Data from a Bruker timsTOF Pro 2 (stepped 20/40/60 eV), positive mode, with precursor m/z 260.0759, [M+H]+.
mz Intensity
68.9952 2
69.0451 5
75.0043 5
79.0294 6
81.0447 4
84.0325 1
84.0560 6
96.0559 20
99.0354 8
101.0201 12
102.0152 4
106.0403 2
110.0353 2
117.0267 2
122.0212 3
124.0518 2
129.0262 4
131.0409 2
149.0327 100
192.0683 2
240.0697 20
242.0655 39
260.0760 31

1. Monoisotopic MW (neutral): 259.0681
2. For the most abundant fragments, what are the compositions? 242.0655 C9H7F3N5+; 149.0327 C5H4F3N2+; 96.0559 C4H6N3+
3. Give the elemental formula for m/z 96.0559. C4H6N3+
4. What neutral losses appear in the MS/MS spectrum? H2O (water) to 242.0655
5. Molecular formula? C9H8F3N5O
6. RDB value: 7
7. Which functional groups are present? amide, pyrazole, trifluoromethyl
8. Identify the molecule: N-(1H-pyrazol-4-yl)-2-[3-(trifluoromethyl)-1H-pyrazol-1-yl]acetamide
9. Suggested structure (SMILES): O=C(Cn1ccc(C(F)(F)F)n1)Nc1cn[nH]c1
